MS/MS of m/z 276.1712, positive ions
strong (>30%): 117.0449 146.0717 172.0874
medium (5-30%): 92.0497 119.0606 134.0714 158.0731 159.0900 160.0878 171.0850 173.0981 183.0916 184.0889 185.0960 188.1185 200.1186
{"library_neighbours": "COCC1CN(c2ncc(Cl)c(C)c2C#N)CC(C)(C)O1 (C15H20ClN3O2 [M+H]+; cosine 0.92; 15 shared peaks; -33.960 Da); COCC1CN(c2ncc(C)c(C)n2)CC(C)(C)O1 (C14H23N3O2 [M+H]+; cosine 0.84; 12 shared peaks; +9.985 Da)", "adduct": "[M+H]+", "formula": "C15H21N3O2", "groups": "methoxy, nitrile, pyridine, morpholine", "smiles": "N1(c2nc(C)ccc2C#N)CC(COC)OC(C)(C)C1", "instrument": "Bruker timsTOF Pro 2", "collision_energy": "40 eV", "ccs": "161.5"}
